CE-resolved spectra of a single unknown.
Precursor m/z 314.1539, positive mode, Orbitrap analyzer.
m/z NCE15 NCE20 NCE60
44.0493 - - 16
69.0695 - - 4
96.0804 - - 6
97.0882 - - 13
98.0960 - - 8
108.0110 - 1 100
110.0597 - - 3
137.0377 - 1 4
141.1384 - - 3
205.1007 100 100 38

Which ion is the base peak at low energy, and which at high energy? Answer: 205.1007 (C8H17N2O2S+) and 108.0110 (C2H6NO2S+), respectively.
What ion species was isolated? [M+H]+. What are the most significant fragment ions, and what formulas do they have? 205.1007 C8H17N2O2S+, 108.0110 C2H6NO2S+, 97.0882 C6H11N+, 44.0493 C2H6N+. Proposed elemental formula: C14H23N3O3S. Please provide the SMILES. Cc1cccnc1OCC1CCN(S(=O)(=O)N(C)C)CC1.
